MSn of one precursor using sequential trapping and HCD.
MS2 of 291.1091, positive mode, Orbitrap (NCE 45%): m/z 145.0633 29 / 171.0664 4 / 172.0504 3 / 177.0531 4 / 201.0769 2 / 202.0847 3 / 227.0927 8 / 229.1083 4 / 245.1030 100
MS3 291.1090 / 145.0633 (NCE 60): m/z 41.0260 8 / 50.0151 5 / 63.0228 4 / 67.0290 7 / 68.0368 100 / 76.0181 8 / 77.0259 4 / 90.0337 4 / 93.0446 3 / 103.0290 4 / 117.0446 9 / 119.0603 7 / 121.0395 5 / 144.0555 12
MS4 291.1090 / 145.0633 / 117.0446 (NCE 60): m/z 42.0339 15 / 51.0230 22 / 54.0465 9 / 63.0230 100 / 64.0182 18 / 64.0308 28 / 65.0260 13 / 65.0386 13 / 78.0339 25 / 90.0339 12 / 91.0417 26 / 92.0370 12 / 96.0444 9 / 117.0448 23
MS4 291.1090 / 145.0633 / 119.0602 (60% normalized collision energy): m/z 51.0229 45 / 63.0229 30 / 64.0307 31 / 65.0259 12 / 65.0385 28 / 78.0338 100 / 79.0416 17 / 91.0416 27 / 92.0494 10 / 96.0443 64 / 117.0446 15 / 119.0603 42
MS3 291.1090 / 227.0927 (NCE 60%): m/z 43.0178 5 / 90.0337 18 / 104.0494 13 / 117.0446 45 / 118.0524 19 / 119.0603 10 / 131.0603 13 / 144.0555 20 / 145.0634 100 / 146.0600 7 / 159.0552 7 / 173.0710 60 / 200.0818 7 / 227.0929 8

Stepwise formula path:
C13H15N4O4+, minus C5H8NO4 gives C8H7N3+, minus CH2N gives C7H5N2+
C13H15N4O4+, minus C5H8NO4 gives C8H7N3+, minus CN gives C7H7N2+
C13H15N4O4+, minus CH4O3 gives C12H11N4O+
{"adduct": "[M+H]+", "formula": "C13H14N4O4", "smiles": "CC(O)(CNC(=O)c1ccc(-n2ccnc2)nc1)C(=O)O"}
